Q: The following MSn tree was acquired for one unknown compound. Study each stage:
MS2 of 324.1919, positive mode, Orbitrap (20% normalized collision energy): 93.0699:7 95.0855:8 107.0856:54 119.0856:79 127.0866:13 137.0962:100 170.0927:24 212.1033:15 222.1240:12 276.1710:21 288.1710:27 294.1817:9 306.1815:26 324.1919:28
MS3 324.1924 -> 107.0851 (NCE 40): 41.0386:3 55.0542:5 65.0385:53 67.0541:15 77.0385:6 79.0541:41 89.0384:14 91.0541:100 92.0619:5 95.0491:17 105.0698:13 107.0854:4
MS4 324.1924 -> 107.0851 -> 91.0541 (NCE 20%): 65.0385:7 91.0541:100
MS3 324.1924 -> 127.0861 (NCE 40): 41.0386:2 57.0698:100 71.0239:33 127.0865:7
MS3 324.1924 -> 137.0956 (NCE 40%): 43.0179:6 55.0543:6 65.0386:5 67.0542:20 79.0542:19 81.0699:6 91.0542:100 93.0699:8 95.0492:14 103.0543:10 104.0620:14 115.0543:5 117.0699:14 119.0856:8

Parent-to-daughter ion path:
C16H26N3O4+ -(C8H15N3O4)-> C8H11+ -(CH4)-> C7H7+
C16H26N3O4+ -(C10H15NO3)-> C6H11N2O+
C16H26N3O4+ -(C7H13N3O3)-> C9H13O+
State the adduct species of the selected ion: [M+H]+. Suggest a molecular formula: C16H25N3O4. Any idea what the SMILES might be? N(CC1CCC2(CCOCC2)O1)C(=O)c1nnc(C(C)(C)C)o1.
